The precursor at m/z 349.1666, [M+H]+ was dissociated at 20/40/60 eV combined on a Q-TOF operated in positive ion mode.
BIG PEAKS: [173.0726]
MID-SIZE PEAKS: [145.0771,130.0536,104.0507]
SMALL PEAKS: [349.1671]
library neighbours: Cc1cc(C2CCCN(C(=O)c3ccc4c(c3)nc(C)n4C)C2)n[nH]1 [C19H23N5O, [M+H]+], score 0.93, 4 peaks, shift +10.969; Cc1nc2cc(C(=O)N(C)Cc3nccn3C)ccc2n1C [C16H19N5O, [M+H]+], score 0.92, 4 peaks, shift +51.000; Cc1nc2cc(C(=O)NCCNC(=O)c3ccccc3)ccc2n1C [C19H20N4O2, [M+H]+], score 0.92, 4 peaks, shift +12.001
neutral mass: 348.1586
formula: C20H20N4O2
groups: amide, lactam, benzene ring, imidazole
smiles: c1(C(=O)Nc2ccccc2N2CCCC2=O)ccc2c(c1)nc(C)n2C
